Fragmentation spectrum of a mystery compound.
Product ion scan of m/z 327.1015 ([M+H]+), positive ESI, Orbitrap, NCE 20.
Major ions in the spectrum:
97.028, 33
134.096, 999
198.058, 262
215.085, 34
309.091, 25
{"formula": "C14H18N2O5S", "groups": "carboxylic acid, amide, sulfonamide, benzene ring", "smiles": "CCNS(=O)(=O)c1ccc(CNC(=O)C2(C(=O)O)CC2)cc1", "name": "1-({[4-(ethylsulfamoyl)phenyl]methyl}carbamoyl)cyclopropane-1-carboxylic acid"}
